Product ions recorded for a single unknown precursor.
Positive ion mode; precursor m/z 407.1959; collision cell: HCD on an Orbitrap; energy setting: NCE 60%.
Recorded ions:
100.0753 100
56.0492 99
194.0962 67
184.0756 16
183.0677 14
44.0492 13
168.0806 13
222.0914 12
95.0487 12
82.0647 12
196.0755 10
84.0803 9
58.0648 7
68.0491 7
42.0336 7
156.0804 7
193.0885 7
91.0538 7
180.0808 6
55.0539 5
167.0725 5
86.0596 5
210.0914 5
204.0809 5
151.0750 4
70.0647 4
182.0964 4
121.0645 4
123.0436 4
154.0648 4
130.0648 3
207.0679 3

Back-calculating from [M+H]+, 407.1959 - 1.0073 yields a neutral mass of 406.1886 Da.
Considering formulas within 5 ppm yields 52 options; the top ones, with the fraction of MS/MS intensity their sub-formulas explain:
C18H27N6O3P +1.0 ppm, 99%
C24H26N2O4 -1.6 ppm, 100%
C17H23FN8O3 +2.2 ppm, 99%
C17H26N8O2S -3.2 ppm, 99%
Note: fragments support C24H26N2O4 best. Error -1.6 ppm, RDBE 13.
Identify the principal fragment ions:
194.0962 C14H12N+, loss of C10H15NO4
184.0756 C12H10NO+, loss of C12H17NO3
183.0677 C12H9NO+, loss of C12H18NO3
168.0806 C12H10N+, loss of C12H17NO4
100.0753 C5H10NO+, loss of C19H17NO3
56.0492 C3H6N+, loss of C21H21NO4
44.0492 C2H6N+, loss of C22H21NO4
Substructures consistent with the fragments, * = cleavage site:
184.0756 *Oc1cccc2[nH]c3ccccc3c12
183.0677 *Oc1cccc2[nH]c3ccccc3c12
168.0806 *c1cccc2[nH]c3ccccc3c12
100.0753 *CCNCC(O)C*
Name: carvedilol; Formula: C24H26N2O4; SMILES: COc1ccccc1OCCNCC(O)COc1cccc2[nH]c3ccccc3c12
